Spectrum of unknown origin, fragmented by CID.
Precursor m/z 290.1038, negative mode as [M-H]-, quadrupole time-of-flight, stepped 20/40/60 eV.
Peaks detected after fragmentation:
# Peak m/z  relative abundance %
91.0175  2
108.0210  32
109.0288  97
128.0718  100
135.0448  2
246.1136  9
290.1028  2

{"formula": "C15H17NO5", "smiles": "O=C(O)CN(CC1CC1)C(=O)C1COc2ccccc2O1"}
